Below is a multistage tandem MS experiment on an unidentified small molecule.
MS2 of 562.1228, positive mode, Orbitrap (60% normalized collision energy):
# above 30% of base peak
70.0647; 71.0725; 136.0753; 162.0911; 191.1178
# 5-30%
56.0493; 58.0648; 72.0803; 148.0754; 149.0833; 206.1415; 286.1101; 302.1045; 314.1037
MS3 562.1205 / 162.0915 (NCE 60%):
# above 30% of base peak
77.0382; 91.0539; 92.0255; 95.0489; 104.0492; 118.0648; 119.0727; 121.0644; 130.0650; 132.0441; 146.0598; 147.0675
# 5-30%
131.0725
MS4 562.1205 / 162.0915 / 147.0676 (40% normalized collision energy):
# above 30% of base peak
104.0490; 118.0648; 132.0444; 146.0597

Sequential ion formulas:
C23H29BrN7O3S+, minus C13H17BrN6O2S gives C10H12NO+, minus CH3 gives C9H9NO+
ADDUCT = [M+H]+
FORMULA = C23H28BrN7O3S
SMILES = CNS(=O)(=O)c1ccccc1Nc1nc(Nc2ccc(N3CCN(C)CC3)cc2OC)ncc1Br
NAME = ALK inhibitor 1
